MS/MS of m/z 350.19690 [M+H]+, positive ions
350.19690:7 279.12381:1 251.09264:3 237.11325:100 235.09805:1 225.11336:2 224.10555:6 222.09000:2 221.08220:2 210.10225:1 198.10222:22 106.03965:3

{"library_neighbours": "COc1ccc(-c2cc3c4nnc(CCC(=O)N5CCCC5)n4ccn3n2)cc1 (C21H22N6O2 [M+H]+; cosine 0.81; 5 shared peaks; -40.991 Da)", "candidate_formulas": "C20H31NS2 (-0.5 ppm), C16H28FNO6 (-1.3 ppm), C20H23N5O (-1.8 ppm), C9H25F2N7O5 (+3.2 ppm); 14 CHNOPSFCl formulas within 5 ppm", "formula": "C20H23N5O", "precursor_ion": "C20H24N5O+", "fragments": "237.11325 C14H13N4+", "groups": "amide; benzene ring; imidazole", "name": "N-(CYCLOPROPYLMETHYL)-3-{[2-(4-METHYLPHENYL)IMIDAZO[1,2-A]PYRAZIN-3-YL]AMINO}PROPANAMIDE", "smiles": "Cc1ccc(-c2nc3cnccn3c2NCCC(=O)NCC2CC2)cc1", "instrument": "Orbitrap ID-X", "collision_energy": "NCE 45"}
